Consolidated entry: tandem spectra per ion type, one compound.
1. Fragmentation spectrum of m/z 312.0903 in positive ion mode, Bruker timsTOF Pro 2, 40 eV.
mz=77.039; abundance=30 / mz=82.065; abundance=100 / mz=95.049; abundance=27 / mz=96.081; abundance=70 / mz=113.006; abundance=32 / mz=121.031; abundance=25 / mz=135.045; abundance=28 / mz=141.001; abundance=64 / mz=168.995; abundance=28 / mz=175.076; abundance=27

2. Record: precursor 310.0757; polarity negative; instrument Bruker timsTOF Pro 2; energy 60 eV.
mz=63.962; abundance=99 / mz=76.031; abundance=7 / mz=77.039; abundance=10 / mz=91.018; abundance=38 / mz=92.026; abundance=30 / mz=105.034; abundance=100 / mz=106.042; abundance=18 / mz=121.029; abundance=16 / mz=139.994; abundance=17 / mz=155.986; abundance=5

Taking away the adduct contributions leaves 311.0830 from 312.0903 as [M+H]+, 311.0830 from 310.0757 as [M-H]-.
formula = C14H17NO5S
fragments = from the [M-H]- precursor, 106.042 C7H6O-, 105.034 C7H5O-, 92.026 C6H4O-, 91.018 C6H3O-, 63.962 O2S-
smiles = C=CCN(C1CC1)S(=O)(=O)c1ccc(C(=O)O)cc1OC
name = 4-[cyclopropyl(prop-2-en-1-yl)sulfamoyl]-3-methoxybenzoic acid
